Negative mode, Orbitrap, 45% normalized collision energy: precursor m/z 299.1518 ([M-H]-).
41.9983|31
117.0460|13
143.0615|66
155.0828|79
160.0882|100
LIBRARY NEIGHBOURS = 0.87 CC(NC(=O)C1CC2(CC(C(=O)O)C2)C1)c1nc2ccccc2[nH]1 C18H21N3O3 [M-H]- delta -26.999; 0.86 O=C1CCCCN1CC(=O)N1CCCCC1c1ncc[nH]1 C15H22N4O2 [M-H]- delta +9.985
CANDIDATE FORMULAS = C16H20N4O2 (+1.5 ppm), C8H24N6O4S (+3.7 ppm), C11H21ClN8 (+4.4 ppm); 13 CHNOPSFCl formulas within 5 ppm
FORMULA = C16H20N4O2
FRAGMENTS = 160.0882 C9H10N3-, 155.0828 C7H11N2O2-, 143.0615 C9H7N2-, 117.0460 C7H5N2-, 41.9983 CNO-
DIAGNOSTIC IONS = 41.9983 = cyanate
GROUPS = amide, lactam, benzene ring, imidazole
SMILES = CC(NC(=O)C1CCN(C)C(=O)C1)c1nc2ccccc2[nH]1
